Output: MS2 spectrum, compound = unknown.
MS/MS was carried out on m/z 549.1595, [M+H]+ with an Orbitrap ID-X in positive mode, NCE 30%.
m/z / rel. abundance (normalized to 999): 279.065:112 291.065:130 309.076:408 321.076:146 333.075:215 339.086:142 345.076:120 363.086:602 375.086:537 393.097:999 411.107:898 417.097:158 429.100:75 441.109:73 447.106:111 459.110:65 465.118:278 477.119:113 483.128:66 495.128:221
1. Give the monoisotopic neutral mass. 548.1530
2. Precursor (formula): C26H29O13+
3. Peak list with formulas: 495.128 C26H23O10+, 465.118 C25H21O9+, 411.107 C22H19O8+, 393.097 C22H17O7+, 375.086 C22H15O6+, 363.086 C21H15O6+, 333.075 C20H13O5+, 309.076 C18H13O5+
4. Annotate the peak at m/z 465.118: C25H21O9+
5. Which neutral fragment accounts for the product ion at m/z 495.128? H6O3
6. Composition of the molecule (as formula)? C26H28O13
7. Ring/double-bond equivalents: 13
8. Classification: Phenylpropanoids and polyketides > Flavonoids
9. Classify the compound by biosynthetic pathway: Shikimates and Phenylpropanoids; Flavonoids; Flavones
10. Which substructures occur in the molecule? phenol; alcohol; benzene ring
11. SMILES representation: O=c1cc(-c2ccccc2)oc2c(C3OC(CO)C(O)C(O)C3O)c(O)c(C3OCC(O)C(O)C3O)c(O)c12
12. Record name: Chrysin 6-C-arabinoside 8-C-glucoside
